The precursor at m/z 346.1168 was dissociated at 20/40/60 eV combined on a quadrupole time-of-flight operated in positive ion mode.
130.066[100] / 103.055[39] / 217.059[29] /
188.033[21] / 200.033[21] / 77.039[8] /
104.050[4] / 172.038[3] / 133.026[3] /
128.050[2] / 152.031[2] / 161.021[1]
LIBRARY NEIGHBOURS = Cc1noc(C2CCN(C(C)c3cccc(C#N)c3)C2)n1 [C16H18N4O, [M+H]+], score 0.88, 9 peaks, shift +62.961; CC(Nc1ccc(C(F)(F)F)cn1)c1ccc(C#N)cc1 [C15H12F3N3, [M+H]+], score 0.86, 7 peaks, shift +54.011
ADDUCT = [M+H]+
NEUTRAL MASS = 345.1089
CANDIDATE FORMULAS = C18H14F3N3O (+1.8 ppm), C20H15N3O3 (-5.3 ppm), C14H21Cl2N5O (-8.1 ppm); 73 CHNOPSFCl formulas within 10 ppm
FORMULA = C18H14F3N3O
FRAGMENTS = 217.059 C9H8F3N2O+, 200.033 C9H5F3NO+, 188.033 C8H5F3NO+, 103.055 C8H7+, 77.039 C6H5+
SMILES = CC(NCc1nc2cc(C(F)(F)F)ccc2o1)c1ccc(C#N)cc1
